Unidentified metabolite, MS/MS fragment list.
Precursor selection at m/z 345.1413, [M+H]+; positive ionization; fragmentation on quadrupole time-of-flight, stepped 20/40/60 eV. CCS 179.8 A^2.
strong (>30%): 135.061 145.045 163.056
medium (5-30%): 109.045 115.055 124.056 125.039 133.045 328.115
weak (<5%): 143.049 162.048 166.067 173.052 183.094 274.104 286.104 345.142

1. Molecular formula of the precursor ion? C19H19F2N2O2+
2. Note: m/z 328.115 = C19H16F2NO2+
3. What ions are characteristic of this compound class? 109.045 = fluorobenzyl
4. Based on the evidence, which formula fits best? C19H18F2N2O2
5. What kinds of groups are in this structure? amide, benzene ring, aryl fluoride
6. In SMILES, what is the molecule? NC(=O)CCN(C(=O)C1CC1c1ccc(F)cc1)c1ccc(F)cc1
